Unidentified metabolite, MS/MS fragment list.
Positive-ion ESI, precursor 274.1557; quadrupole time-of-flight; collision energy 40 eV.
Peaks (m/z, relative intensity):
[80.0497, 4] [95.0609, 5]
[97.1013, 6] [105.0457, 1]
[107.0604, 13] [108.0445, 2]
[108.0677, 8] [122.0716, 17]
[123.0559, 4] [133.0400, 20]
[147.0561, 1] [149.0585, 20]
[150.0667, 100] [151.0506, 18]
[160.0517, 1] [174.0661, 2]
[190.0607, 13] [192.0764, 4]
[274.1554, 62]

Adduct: [M+H]+
Neutral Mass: 273.1477
Precursor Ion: C15H20N3O2+
Fragments: 192.0764 C9H10N3O2+; 190.0607 C9H8N3O2+; 150.0667 C7H8N3O+; 133.0400 C7H5N2O+; 122.0716 C6H8N3+; 107.0604 C6H7N2+; 97.1013 C7H13+; 80.0497 C5H6N+
Formula: C15H19N3O2
Rdbe: 8
Smiles: O=C(CC1CCCCC1)Nc1ccc2[nH]c(=O)[nH]c2c1
